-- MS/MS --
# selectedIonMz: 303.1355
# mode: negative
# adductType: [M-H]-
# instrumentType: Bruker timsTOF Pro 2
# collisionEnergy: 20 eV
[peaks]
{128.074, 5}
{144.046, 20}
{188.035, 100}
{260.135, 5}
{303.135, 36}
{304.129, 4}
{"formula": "C16H20N2O4", "precursor_ion": "C16H19N2O4-", "fragments": "188.035 C10H6NO3-, 144.046 C9H6NO-, 128.074 C6H10NO2-", "smiles": "CC1CN(C(=O)CC2Oc3ccccc3NC2=O)CCC1O", "name": "2-[2-(4-hydroxy-3-methylpiperidin-1-yl)-2-oxoethyl]-3,4-dihydro-2H-1,4-benzoxazin-3-one"}
